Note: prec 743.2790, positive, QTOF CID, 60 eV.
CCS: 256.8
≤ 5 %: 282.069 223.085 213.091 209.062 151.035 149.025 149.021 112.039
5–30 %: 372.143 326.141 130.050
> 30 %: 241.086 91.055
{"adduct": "[2M+H]+", "formula": "C20H21NO6", "fragments": "372.143 C20H22NO6+; 326.141 C19H20NO4+; 241.086 C15H13O3+; 130.050 C5H8NO3+; 112.039 C5H6NO2+; 91.055 C7H7+", "groups": "carboxylic acid; amide; methoxy; benzene ring; morpholine", "name": "4-[4-(benzyloxy)-3-methoxybenzoyl]morpholine-2-carboxylic acid", "smiles": "COc1cc(C(=O)N2CCOC(C(=O)O)C2)ccc1OCc1ccccc1"}
